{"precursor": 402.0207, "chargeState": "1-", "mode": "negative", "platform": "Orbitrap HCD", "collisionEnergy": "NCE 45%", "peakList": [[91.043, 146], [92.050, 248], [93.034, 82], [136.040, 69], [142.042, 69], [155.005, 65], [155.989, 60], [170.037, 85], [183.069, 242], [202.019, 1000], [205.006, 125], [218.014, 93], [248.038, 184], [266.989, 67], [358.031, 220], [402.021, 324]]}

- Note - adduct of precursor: [M-H]-
- Which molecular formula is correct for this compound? C19H14ClNO5S
- SMILES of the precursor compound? O=C(O)c1cccc(NS(=O)(=O)c2ccc(Oc3ccccc3Cl)cc2)c1
